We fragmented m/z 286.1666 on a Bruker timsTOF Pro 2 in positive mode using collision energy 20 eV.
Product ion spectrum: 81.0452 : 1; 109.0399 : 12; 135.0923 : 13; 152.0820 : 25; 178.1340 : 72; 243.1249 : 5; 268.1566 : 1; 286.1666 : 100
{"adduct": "[M+H]+", "neutral_mass": "285.1590", "formula": "C15H19N5O", "groups": "amide, pyridine, piperazine, imidazole", "smiles": "Cc1ccnc(N2CCN(C(=O)c3c[nH]c(C)n3)CC2)c1"}
